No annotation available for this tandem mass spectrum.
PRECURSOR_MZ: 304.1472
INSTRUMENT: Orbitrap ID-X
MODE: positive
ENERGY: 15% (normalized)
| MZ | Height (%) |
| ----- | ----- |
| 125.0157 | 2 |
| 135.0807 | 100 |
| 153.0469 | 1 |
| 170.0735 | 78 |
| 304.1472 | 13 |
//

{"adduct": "[M+H]+", "formula": "C18H22ClNO", "smiles": "c1ccc(Cl)c(CCCNC(C)c2cccc(OC)c2)c1", "name": "Tecalcet"}
